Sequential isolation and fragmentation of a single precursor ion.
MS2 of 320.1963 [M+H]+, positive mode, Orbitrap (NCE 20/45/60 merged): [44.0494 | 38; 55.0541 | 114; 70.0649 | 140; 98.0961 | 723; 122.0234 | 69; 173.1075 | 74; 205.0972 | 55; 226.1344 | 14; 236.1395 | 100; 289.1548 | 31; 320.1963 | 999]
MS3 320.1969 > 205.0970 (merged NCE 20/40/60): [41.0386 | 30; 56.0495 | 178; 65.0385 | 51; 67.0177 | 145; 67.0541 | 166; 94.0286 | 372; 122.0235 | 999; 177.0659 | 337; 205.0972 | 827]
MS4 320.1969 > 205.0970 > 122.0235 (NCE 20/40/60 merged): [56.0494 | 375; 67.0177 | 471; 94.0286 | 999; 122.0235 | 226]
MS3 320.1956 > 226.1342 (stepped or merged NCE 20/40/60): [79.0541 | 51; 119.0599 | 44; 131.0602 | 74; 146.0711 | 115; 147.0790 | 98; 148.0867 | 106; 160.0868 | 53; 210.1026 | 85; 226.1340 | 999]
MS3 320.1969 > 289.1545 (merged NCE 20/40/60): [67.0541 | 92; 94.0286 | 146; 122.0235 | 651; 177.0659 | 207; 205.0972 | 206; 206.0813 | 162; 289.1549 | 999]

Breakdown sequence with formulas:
C17H26N3O3+ -(C6H13NO)-> C11H13N2O2+ -(C5H9N)-> C6H4NO2+
C17H26N3O3+ -(C3H10O3)-> C14H16N3+
C17H26N3O3+ -(CH5N)-> C16H21N2O3+
FORMULA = C17H25N3O3
NAME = N-(1-methylpiperidin-4-yl)-2-(oxan-4-yloxy)pyridine-4-carboxamide
SMILES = CN1CCC(NC(=O)c2ccnc(OC3CCOCC3)c2)CC1
